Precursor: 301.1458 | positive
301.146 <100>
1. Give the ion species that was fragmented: [M+H]+
2. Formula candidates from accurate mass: C12H22F2O6 (+0.3 ppm), C16H17FN4O (-0.4 ppm), C16H25FS2 (+1.2 ppm), C8H21FN6O3S (+1.8 ppm), C15H21FO5 (+4.1 ppm); 17 CHNOPSFCl formulas within 5 ppm
3. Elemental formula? C16H17FN4O
4. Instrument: Orbitrap ID-X
5. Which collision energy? NCE 20
